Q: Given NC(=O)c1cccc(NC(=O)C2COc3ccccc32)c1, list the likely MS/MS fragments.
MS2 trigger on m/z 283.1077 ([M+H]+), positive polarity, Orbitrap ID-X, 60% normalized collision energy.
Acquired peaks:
65.038 5 C5H5+
91.054 100 C7H7+
92.049 6 C6H6N+
94.065 13 C6H8N+
95.049 5 C6H7O+
103.054 3 C8H7+
106.065 2 C7H8N+
111.044 3
119.049 46 C8H7O+
120.044 3 C7H6NO+
154.065 4
165.070 9
167.073 5
168.081 3
180.081 3 C13H10N+
182.097 5 C13H12N+
